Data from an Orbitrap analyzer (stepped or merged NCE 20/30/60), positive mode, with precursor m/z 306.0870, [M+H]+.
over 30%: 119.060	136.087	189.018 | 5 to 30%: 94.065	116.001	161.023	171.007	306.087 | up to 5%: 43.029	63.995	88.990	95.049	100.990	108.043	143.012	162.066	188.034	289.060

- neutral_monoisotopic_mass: 305.0792
- Empirical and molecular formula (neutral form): C12H12ClN7O
- Superclass/class: Diazines / Pyrazines
- Structural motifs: aniline nitrogen, guanidine, benzene ring, aryl chloride
- Compound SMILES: NC(=NC(=O)c1nc(Cl)c(N)nc1N)Nc1ccccc1
